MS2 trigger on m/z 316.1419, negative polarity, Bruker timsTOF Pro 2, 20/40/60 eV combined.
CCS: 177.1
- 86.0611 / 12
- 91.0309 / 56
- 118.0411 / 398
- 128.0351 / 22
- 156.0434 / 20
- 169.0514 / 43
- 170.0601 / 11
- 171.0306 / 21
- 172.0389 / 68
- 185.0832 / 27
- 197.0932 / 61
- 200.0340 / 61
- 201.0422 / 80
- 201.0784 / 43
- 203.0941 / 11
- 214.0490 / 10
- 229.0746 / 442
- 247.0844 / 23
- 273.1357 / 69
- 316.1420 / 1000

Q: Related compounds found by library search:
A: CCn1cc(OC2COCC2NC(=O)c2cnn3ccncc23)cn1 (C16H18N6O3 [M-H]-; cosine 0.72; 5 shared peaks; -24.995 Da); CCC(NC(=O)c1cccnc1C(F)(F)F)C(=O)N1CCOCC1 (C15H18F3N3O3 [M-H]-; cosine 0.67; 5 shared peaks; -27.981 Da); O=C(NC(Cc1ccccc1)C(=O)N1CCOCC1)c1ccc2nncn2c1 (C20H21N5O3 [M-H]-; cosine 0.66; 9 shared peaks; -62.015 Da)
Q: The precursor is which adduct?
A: [M-H]-
Q: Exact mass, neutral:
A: 317.1488
Q: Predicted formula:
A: C15H19N5O3
Q: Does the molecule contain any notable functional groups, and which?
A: amide; pyridine; morpholine
Q: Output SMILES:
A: CCC(NC(=O)c1ccc2nncn2c1)C(=O)N1CCOCC1
